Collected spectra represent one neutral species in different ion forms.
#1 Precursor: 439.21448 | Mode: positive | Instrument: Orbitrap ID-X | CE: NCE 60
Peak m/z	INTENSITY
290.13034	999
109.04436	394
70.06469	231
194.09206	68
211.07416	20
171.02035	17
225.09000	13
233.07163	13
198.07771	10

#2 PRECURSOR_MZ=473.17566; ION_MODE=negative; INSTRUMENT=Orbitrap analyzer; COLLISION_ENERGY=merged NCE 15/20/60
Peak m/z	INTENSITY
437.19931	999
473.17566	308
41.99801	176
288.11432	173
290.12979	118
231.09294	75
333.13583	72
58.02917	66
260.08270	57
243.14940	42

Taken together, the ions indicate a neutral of 438.2072 from 439.21448 as [M+H]+; 438.2063 from 473.17566 as [M+Cl]-.
1. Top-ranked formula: C24H27FN4O3
2. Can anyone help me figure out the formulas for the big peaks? from the [M+H]+ precursor, 290.13034 C15H17FN3O2+; 194.09206 C9H12N3O2+; 109.04436 C7H6F+; 70.06469 C4H8N+
3. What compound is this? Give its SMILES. O=C(CN1CCC2(CC1)NC(=O)N(Cc1ccc(F)cc1)C2=O)NCCc1ccccc1
